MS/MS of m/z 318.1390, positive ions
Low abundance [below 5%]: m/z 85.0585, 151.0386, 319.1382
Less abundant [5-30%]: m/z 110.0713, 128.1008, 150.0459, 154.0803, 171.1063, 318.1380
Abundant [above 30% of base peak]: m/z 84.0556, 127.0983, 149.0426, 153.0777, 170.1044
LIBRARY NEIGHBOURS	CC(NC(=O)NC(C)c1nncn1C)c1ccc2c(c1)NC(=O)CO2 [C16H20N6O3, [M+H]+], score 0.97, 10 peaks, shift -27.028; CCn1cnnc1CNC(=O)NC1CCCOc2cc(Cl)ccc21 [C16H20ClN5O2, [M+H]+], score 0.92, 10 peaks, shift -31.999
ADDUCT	[M+H]+
NEUTRAL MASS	317.1310
CANDIDATE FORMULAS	C9H18F3N5O4 (+2.0 ppm), C15H19N5OS (+2.2 ppm), C13H26Cl2FNO2 (-2.3 ppm), C12H17F2N5O3 (+5.6 ppm), C14H23NO5S (+6.4 ppm); 41 CHNOPSFCl formulas within 10 ppm
FORMULA	C15H19N5OS
FRAGMENTS	170.1044 C6H12N5O+; 153.0777 C6H9N4O+; 149.0426 C9H9S+; 127.0983 C5H11N4+; 110.0713 C5H8N3+; 84.0556 C3H6N3+
SMILES	CC(NC(=O)NC1CCSc2ccccc21)c1nncn1C
NAME	1-(3,4-dihydro-2H-1-benzothiopyran-4-yl)-3-[1-(4-methyl-4H-1,2,4-triazol-3-yl)ethyl]urea
INSTRUMENT	Bruker timsTOF Pro 2
COLLISION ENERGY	20 eV
CCS	170.1
